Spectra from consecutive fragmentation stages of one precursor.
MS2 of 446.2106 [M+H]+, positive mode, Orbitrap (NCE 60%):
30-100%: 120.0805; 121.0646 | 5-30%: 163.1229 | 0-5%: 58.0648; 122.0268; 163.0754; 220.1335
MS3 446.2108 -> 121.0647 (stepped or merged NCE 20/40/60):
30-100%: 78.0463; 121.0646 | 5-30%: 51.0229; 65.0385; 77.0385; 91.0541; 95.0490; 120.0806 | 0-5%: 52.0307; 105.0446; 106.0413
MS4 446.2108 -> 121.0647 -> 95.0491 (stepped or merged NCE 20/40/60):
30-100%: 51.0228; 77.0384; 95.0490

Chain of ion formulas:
C23H32N3O4S+ -(C15H23N3O3S)-> C8H9O+ -(C2H2)-> C6H7O+
1. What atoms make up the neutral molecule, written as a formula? C23H31N3O4S
2. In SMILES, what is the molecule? COc1ccc(CCC(=O)NCCCS(=O)(=O)N2CCN(c3ccccc3)CC2)cc1
